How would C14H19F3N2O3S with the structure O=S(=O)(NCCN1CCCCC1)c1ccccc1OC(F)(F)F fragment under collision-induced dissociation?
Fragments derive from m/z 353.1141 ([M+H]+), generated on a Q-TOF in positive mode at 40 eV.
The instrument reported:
LOW ABUNDANCE (0-5%): 84.082, 248.019
LESS ABUNDANT (5-30%): 86.098, 95.030, 98.098, 111.025, 158.019, 158.992, 268.026, 353.115
ABUNDANT (30-100%): 112.113, 224.983
